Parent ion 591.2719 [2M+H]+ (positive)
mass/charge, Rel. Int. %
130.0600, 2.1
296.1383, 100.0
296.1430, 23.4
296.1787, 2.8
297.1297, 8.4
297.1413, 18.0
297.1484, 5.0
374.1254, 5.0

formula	C17H17N3O2
precursor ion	C34H35N6O4+
smiles	O=C(Cc1c[nH]c2ncccc12)Nc1ccc(CCO)cc1
instrument	Bruker timsTOF Pro 2
collision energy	40 eV
ccs	239.0
